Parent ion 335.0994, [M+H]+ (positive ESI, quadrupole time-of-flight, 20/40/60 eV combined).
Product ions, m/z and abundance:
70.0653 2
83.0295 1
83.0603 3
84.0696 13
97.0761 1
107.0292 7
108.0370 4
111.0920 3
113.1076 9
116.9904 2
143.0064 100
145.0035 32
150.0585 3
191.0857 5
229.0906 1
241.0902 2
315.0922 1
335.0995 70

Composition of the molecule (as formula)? C14H20ClFN2O2S. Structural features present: sulfone; tertiary amine; benzene ring; piperazine; aryl fluoride; aryl chloride. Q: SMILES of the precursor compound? CS(=O)(=O)CCN1CCN(Cc2ccc(F)cc2Cl)CC1.
